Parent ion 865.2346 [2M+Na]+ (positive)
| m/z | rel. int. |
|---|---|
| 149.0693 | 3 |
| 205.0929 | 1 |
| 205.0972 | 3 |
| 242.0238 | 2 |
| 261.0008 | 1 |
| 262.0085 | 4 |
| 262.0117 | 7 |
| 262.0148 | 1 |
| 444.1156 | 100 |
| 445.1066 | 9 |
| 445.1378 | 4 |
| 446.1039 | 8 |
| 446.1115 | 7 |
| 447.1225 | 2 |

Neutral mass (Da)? 421.1242
State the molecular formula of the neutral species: C18H23N5O3S2
What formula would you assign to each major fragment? 149.0693 C6H10N2NaO+
Degrees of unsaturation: 10
Best-matching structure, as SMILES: COc1ccccc1Nc1nnc(SC(C)C(=O)N2CCN(C(C)=O)CC2)s1
State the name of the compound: 1-(4-acetylpiperazin-1-yl)-2-({5-[(2-methoxyphenyl)amino]-1,3,4-thiadiazol-2-yl}sulfanyl)propan-1-one
MS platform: Bruker timsTOF Pro 2
Which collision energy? 60 eV
Collision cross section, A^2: 272.1
